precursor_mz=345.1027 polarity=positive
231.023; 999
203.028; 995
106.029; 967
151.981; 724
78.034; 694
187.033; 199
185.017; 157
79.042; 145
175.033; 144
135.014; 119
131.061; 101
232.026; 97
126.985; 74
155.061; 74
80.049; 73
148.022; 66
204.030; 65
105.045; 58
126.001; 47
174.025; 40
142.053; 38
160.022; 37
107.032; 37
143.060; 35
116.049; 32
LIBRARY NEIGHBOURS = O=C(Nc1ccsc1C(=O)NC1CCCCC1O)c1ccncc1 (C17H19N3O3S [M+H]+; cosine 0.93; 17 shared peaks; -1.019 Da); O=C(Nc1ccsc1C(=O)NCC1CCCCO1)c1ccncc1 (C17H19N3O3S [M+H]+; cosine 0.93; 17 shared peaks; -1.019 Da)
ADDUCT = [M+H]+
FORMULA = C16H16N4O3S
FRAGMENTS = 231.023 C11H7N2O2S+, 203.028 C10H7N2OS+, 187.033 C10H7N2S+, 185.017 C10H5N2S+, 151.981 C6H2NO2S+, 106.029 C6H4NO+, 79.042 C5H5N+, 78.034 C5H4N+
GROUPS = amide, pyridine, thiophene
SMILES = O=C(CNC(=O)c1sccc1NC(=O)c1ccncc1)NC1CC1
INSTRUMENT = Bruker timsTOF Pro 2
COLLISION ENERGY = 60 eV
CCS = 192.3
